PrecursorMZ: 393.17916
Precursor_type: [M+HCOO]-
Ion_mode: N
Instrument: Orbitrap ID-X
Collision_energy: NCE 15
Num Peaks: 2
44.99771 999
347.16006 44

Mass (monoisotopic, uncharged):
348.1811
Possible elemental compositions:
C10H21F5N8 (+0.1 ppm), C18H20N8 (-0.4 ppm), C10H24N10O2S (+1.5 ppm), C9H26ClFN8O3 (+2.6 ppm), C17H32O3S2 (+4.8 ppm); 17 CHNOPSFCl formulas within 5 ppm
Which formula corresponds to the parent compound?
C18H20N8
Connectivity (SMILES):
c1cn(-c2cc(N3CCN(c4cc(C5CC5)ncn4)CC3)ncn2)cn1
Compound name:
4-[4-(6-cyclopropylpyrimidin-4-yl)piperazin-1-yl]-6-(1H-imidazol-1-yl)pyrimidine
